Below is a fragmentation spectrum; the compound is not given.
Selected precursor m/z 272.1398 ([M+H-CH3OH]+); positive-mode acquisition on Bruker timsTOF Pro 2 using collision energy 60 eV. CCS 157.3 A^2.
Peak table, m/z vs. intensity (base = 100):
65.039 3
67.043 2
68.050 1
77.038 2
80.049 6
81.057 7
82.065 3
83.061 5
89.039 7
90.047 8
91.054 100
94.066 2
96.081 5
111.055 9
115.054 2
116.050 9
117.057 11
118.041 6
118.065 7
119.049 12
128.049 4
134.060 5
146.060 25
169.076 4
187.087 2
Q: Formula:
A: C16H21N3O3
Q: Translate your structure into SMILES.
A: COCc1ccccc1C(=O)N1CCC2C(C1)NC(=O)N2C
